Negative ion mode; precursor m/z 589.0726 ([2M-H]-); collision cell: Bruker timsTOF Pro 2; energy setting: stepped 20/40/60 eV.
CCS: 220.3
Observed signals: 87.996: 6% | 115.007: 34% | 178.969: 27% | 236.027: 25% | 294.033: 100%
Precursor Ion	C18H27Cl2N6O8S2-
Fragments	115.007 C4H4ClN2-
Formula	C9H14ClN3O4S
Groups	carboxylic acid, sulfonamide, pyrazole, aryl chloride
Smiles	CC(C)N(CC(=O)O)S(=O)(=O)c1c(Cl)cnn1C
